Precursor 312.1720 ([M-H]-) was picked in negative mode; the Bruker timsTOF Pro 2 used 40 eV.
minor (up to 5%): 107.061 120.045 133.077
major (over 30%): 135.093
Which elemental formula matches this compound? C18H23N3O2
Name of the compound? N-[(4-ethoxyphenyl)methyl]-4-methyl-2-(propan-2-yl)pyrimidine-5-carboxamide
Resolved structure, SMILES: CCOc1ccc(CNC(=O)c2cnc(C(C)C)nc2C)cc1
